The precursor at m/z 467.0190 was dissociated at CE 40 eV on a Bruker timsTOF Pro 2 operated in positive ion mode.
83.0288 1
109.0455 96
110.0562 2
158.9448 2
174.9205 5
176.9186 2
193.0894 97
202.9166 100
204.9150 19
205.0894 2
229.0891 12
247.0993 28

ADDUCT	[M+H]+
FORMULA	C18H16BrFN4O3S
FRAGMENTS	247.0993 C12H12FN4O+, 202.9166 C6H4BrOS+, 174.9205 C5H4BrS+, 109.0455 C7H6F+
DIAGNOSTIC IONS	109.0455 = fluorobenzyl
SMILES	O=C(CCS(=O)(=O)c1cccc(Br)c1)Nc1ncn(Cc2cccc(F)c2)n1
NAME	3-(3-bromobenzenesulfonyl)-N-{1-[(3-fluorophenyl)methyl]-1H-1,2,4-triazol-3-yl}propanamide
